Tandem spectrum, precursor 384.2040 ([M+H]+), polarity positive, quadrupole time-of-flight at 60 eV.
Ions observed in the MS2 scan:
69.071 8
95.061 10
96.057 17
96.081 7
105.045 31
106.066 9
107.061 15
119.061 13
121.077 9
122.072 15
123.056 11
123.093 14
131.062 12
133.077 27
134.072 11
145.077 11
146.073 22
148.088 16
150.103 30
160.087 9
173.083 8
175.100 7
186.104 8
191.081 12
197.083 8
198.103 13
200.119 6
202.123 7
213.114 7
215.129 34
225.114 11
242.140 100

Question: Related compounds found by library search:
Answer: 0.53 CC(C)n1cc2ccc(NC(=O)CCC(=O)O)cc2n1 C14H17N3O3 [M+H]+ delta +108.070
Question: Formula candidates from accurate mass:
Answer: C17H32ClF2N3S (-1.6 ppm), C20H25N5O3 (+2.6 ppm), C20H25F4N3 (-4.5 ppm), C14H30FN5O4S (-9.2 ppm); 52 CHNOPSFCl formulas within 10 ppm
Question: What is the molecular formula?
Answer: C20H25N5O3
Question: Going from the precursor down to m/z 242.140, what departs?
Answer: C7H10O3
Question: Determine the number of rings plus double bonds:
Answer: 11
Question: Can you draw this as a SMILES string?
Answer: O=C(O)c1cccc(N2CCCC(c3n[nH]cc3NC(=O)C3CCCC3)C2)n1
